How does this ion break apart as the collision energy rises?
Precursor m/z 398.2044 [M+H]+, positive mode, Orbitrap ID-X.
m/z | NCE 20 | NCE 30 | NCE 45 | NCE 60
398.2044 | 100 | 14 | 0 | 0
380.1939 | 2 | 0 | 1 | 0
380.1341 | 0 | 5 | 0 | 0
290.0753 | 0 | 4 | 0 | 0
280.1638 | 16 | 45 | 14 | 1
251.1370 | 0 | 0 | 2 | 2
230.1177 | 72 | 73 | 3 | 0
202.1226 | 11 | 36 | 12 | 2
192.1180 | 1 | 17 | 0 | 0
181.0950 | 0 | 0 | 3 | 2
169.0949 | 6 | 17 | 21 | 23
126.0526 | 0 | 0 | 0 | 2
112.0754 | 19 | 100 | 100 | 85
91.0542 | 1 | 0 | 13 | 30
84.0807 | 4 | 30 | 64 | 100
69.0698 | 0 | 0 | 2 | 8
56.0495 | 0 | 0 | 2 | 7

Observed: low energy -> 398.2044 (C20H27F3N3O2+) base peak; high energy -> 84.0807 (C5H10N+) base peak.
Key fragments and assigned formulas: 280.1638 C12H21F3N3O+, 230.1177 C14H16NO2+, 202.1226 C13H16NO+, 169.0949 C6H12F3N2+, 112.0754 C6H10NO+, 91.0542 C7H7+, 84.0807 C5H10N+. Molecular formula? C20H26F3N3O2. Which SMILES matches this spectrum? O=C(Cc1ccccc1)N1CCCC(C(=O)N2CCN(CC(F)(F)F)CC2)C1.
